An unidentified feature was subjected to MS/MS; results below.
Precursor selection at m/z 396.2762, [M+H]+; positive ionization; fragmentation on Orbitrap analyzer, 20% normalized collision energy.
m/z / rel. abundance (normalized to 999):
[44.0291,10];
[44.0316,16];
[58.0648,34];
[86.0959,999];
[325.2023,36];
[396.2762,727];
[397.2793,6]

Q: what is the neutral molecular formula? C23H33N5O
Any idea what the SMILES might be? C(C(C)C)C(C(=O)Nc1ccc2c(c1)nc(C)n2CCCN(C)C)n1cccc1
Identify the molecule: N-{1-[3-(dimethylamino)propyl]-2-methyl-1H-benzimidazol-5-yl}-4-methyl-2-(1H-pyrrol-1-yl)pentanamide
